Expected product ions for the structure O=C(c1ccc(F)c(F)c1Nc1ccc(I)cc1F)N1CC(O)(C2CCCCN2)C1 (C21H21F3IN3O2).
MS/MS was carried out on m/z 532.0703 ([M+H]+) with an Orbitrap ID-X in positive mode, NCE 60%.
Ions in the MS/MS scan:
m/z (Th), INTENSITY, label
55.054, 2, C4H7+
56.049, 8, C3H6N+
84.080, 60, C5H10N+
95.085, 3, C7H11+
110.096, 5, C7H12N+
122.096, 6, C8H12N+
140.107, 2, C8H14NO+
157.133, 3, C8H17N2O+
221.045, 3, C12H6F3N+
249.040, 100, C13H6F3NO+
